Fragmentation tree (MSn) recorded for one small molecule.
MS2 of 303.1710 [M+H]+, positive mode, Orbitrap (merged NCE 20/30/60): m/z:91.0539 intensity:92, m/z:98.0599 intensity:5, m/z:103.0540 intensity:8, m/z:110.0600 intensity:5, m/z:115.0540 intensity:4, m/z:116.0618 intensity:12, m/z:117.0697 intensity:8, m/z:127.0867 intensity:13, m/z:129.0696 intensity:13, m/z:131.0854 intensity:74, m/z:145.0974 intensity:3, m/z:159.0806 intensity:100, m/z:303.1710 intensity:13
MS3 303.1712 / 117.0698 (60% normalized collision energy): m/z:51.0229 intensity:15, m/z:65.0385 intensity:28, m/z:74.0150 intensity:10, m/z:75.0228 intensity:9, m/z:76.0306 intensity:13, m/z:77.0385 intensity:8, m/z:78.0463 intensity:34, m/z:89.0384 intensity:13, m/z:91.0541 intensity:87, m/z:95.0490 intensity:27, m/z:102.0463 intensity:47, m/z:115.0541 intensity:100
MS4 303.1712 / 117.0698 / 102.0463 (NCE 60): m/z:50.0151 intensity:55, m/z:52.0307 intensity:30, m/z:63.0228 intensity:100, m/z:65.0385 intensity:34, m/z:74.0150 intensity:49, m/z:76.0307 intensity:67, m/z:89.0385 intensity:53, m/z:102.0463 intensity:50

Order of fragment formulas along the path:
C17H23N2O3+, minus C8H14N2O3 gives C9H9+, minus CH3 gives C8H6+
1. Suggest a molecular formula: C17H22N2O3
2. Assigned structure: NC(=O)C1(O)CCN(C(=O)C2(Cc3ccccc3)CC2)CC1
